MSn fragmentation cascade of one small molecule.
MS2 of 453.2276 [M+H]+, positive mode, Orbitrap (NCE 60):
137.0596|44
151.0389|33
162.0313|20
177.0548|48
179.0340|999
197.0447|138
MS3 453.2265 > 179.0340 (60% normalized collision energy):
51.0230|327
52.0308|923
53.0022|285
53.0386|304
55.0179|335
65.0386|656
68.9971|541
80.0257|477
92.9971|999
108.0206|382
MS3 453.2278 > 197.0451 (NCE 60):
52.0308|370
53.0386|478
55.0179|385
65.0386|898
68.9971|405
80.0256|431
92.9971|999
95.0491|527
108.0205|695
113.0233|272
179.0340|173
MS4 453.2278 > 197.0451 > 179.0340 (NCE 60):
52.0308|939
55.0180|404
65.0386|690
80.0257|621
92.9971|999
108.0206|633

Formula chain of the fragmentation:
C27H33O6+ -(C18H26O2)-> C9H7O4+
Which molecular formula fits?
C27H32O6
Compound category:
Flavonoids / Flavans
What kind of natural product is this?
Shikimates and Phenylpropanoids > Flavonoids
Which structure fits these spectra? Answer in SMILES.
O(C)c1cc(O)ccc1C1CC(=O)c2c(OC)cc(O)c(CC(CC=C(C)C)C(=C)C)c2O1
Chemical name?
(2S)-2'-methoxykurarinone
